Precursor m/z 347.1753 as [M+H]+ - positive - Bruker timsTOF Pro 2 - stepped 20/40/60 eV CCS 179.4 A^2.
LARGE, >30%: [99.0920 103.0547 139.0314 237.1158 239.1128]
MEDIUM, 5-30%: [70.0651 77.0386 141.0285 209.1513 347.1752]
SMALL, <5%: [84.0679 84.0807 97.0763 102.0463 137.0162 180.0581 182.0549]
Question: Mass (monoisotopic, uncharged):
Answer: 346.1673
Question: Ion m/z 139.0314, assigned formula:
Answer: C8H8Cl+
Question: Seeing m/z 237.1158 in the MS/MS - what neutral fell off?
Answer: C4H6N4
Question: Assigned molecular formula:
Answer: C17H23ClN6
Question: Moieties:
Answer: tertiary amine, benzene ring, piperazine, aryl chloride
Question: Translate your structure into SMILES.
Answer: c1ccc(Cl)c(C(C)N2CCN(Cc3nnnn3C3CC3)CC2)c1
